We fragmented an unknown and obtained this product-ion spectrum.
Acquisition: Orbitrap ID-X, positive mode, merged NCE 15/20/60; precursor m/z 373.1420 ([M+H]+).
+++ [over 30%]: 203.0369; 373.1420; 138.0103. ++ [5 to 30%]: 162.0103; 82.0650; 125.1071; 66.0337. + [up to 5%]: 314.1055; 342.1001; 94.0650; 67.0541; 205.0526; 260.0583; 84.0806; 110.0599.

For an [M+H]+ ion, the uncharged species has mass 373.1420 - 1.0073 = 372.1347 Da.
Taking C19H21ClN4O2 from the 53 candidates at 5 ppm (-1.6 ppm error, RDBE 11).
How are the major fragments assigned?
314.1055 C17H17ClN3O+, loss of C2H5NO
203.0369 C11H8ClN2+, loss of C8H14N2O2
125.1071 C7H13N2+, loss of C12H9ClN2O2
82.0650 C5H8N+, loss of C14H14ClN3O2
66.0337 C4H4N+, loss of C15H18ClN3O2
Correct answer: CNC(=O)C1CCN(C(=O)c2cc(C)nc(-c3ccc(Cl)cc3)n2)CC1 with formula C19H21ClN4O2
